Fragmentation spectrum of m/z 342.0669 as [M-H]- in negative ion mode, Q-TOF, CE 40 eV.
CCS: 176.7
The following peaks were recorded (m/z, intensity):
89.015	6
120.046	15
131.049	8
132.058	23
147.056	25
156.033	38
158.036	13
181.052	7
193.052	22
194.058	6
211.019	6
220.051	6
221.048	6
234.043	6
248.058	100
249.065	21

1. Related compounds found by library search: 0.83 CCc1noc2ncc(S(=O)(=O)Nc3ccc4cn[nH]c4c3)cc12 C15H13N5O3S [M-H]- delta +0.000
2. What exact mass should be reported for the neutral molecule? 343.0739
3. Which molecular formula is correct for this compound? C15H13N5O3S
4. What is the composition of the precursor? C15H12N5O3S-
5. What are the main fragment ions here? 211.019 C8H7N2O3S-, 147.056 C8H7N2O-, 132.058 C7H6N3-, 89.015 C5HN2-
6. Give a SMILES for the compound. CCc1noc2ncc(S(=O)(=O)Nc3cccc4[nH]ncc34)cc12
